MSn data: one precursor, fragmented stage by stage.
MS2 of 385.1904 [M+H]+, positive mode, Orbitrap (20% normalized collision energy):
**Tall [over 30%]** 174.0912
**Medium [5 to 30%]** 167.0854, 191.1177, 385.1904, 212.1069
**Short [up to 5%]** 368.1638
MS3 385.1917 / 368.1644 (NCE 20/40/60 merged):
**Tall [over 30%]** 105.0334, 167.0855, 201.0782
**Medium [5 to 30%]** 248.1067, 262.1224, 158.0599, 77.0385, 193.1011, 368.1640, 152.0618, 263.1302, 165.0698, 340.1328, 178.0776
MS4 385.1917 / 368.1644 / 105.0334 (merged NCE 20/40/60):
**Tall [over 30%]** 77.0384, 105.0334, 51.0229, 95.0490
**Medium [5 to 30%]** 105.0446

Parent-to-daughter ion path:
C25H25N2O2+, minus H3N gives C25H22NO2+
formula	C25H24N2O2
smiles	COc1ccc2[nH]cc(CCNC(=O)C(c3ccccc3)c3ccccc3)c2c1
